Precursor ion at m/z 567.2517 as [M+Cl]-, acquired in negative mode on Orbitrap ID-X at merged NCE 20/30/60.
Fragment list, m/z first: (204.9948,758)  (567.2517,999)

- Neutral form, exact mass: 532.2836
- Suggest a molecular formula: C30H41FO7
- how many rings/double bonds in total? 10
- Chemical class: Steroids and steroid derivatives / Pregnane steroids
- What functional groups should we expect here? ester; ketone; alcohol; steroid-type tetracycle
- Write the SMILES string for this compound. CC(C)(C)CC(=O)OCC(=O)C12OC(C)(C)OC1CC1C3CCC4=CC(=O)C=CC4(C)C3(F)C(O)CC12C
- Name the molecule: Triamcinolone hexacetonide
